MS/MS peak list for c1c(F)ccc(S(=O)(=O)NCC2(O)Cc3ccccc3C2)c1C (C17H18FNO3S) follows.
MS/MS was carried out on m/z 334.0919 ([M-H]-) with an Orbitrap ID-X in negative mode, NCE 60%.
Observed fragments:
m/z = 188.018 173.008 109.046 124.057 79.981
Int. = 100 22 20 12 4
ion = [C7H7FNO2S-] [C7H6FO2S-] [C7H6F-] - [H2NO2S-]
